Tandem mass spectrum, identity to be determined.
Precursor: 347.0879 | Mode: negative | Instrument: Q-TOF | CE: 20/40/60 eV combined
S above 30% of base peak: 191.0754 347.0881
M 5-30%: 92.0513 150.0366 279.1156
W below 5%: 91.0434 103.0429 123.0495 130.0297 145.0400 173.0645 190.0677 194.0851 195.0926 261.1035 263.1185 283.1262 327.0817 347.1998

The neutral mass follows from [M-H]- as 347.0879 + 1.0073 = 348.0952 Da.
Accurate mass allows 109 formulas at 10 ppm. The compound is C17H17FN2O3S (+2.3 ppm, 10 rings plus double bonds).
Proposed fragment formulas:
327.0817 C17H15N2O3S-, loss of hydrogen fluoride (FH)
190.0677 C11H9FNO-, loss of C6H7NO2S
150.0366 C8H5FNO-, loss of C9H11NO2S
Structure: c1(C)cc(F)c(S(=O)(=O)Nc2ccccc2)cc1NC(=O)C1CC1 (C17H17FN2O3S).
